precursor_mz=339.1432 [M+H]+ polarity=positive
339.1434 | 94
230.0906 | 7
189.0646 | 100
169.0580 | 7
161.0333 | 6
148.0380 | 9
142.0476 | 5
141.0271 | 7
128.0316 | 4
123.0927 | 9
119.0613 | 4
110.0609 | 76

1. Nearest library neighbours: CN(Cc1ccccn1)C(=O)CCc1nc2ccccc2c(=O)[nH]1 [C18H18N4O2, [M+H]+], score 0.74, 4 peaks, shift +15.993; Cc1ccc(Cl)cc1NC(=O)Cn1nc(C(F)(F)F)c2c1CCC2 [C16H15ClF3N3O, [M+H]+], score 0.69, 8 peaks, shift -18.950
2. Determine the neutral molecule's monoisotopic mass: 338.1354
3. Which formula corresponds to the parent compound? C16H17F3N4O
4. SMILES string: Cc1cc(N(C)C(=O)Cn2nc(C(F)(F)F)c3c2CCC3)ccn1
5. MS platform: Bruker timsTOF Pro 2
6. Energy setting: stepped 20/40/60 eV
7. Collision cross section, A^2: 173.4
